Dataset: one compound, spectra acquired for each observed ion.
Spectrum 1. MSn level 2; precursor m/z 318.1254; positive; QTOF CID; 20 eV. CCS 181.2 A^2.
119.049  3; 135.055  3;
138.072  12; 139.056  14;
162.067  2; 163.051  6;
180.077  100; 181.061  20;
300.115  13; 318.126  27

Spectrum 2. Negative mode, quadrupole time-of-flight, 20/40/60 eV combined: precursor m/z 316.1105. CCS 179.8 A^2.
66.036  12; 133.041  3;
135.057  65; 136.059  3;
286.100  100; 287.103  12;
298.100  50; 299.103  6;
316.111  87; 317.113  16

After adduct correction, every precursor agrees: 317.1181 from 318.1254 as [M+H]+, 317.1178 from 316.1105 as [M-H]-.
Formula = C16H16FN3O3
Fragments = from the [M+H]+ precursor, 300.115 C16H15FN3O2+; 163.051 C8H7N2O2+; 139.056 C8H8FO+; 138.072 C8H9FN+; 135.055 C7H7N2O+
Smiles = O=C(NC(CO)c1cccc(F)c1)c1cc(=O)[nH]c(C2CC2)n1
Name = 2-cyclopropyl-N-[1-(3-fluorophenyl)-2-hydroxyethyl]-6-oxo-1,6-dihydropyrimidine-4-carboxamide
